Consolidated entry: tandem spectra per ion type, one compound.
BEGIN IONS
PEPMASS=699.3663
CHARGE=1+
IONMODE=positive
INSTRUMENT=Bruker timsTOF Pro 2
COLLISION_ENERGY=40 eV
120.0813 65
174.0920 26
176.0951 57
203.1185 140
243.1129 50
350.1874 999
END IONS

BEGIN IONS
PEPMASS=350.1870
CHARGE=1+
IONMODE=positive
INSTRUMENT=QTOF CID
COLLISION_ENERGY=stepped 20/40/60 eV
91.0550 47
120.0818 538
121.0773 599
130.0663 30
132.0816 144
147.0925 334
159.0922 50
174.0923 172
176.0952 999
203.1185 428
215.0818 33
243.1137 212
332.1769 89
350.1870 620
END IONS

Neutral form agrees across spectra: 349.1795 from 699.3663 as [2M+H]+, 349.1797 from 350.1870 as [M+H]+.
Molecular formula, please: C21H23N3O2. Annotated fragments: from the [2M+H]+ precursor, 350.1874 C21H24N3O2+; 243.1129 C14H15N2O2+; 203.1185 C12H15N2O+; 120.0813 C8H10N+. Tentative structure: Cc1ccc(N2CCC(Nc3ccc4c(c3)CCCC(=O)N4)C2=O)cc1.
